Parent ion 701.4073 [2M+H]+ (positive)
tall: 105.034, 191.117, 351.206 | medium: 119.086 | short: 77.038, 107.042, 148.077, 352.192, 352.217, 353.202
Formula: C22H26N2O2
Fragments: 351.206 C22H27N2O2+, 191.117 C11H15N2O+, 119.086 C9H11+, 105.034 C7H5O+
Groups: amide, benzene ring, piperazine
Smiles: Cc1ccc(CCC(=O)N2CCN(C(=O)c3ccccc3)CC2)c(C)c1
Instrument: Bruker timsTOF Pro 2
Collision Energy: stepped 20/40/60 eV
Ccs: 279.1
